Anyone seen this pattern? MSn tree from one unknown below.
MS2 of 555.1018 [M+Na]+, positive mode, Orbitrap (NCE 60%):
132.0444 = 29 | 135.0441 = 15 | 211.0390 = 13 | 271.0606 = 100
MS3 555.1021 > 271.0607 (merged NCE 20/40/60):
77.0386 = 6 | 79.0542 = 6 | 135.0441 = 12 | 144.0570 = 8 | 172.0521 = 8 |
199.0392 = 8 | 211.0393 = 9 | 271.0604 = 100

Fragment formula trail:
C27H20N2NaO10+ -(C12H9N2NaO5)-> C15H11O5+
{"formula": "C27H20N2O10", "class": "Diphenylethers", "smiles": "COc1ccc(C(=O)OC2C=COC=C3C=C4C(=O)N(C)C(=O)C(=O)N4C32)cc1Oc1cc(C=O)ccc1O", "name": "Dethiosecoemestrin"}
